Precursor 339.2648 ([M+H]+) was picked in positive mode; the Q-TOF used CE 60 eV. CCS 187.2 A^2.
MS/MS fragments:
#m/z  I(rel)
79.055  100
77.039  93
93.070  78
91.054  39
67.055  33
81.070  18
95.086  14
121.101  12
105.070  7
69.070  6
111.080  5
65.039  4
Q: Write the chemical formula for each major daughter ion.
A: 121.101 C9H13+; 95.086 C7H11+; 93.070 C7H9+; 91.054 C7H7+; 81.070 C6H9+; 79.055 C6H7+; 77.039 C6H5+; 67.055 C5H7+
Q: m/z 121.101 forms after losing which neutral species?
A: C10H22N2O3
Q: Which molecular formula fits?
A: C19H34N2O3
Q: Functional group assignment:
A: amide, tertiary amine
Q: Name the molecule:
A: 2-({3-ethoxyspiro[3.5]nonan-1-yl}(methyl)amino)-N-[(oxolan-3-yl)methyl]acetamide
Q: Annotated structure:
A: O(CC)C1CC(N(C)CC(=O)NCC2CCOC2)C12CCCCC2
